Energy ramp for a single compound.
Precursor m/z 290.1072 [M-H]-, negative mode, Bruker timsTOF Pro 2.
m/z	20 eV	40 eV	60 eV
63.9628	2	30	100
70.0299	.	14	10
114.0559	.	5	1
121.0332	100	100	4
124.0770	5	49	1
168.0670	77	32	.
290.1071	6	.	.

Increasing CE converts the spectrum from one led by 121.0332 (C4H9O2S-) to one led by 63.9628 (O2S-).
1. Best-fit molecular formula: C12H21NO5S
2. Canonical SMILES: CC(C)CS(=O)(=O)CCC(=O)N1CCC(C(=O)O)C1
